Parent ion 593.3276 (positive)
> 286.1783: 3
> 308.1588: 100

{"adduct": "[2M+Na]+", "formula": "C13H23N3O4", "instrument": "Bruker timsTOF Pro 2", "collision_energy": "40 eV", "ccs": "239.9"}
